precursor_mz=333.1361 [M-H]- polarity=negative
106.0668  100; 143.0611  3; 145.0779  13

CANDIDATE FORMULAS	C10H20FN8O2P (+0.9 ppm), C19H18N4O2 (+1.2 ppm), C10H21F3N4O5 (-9.1 ppm); 58 CHNOPSFCl formulas within 10 ppm
FORMULA	C19H18N4O2
FRAGMENTS	145.0779 C9H9N2-; 143.0611 C9H7N2-; 106.0668 C7H8N-
SMILES	Cc1cccc(NC(=O)C(=O)NCc2cccc(-n3cccn3)c2)c1
INSTRUMENT	Bruker timsTOF Pro 2
COLLISION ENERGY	40 eV
CCS	186.3
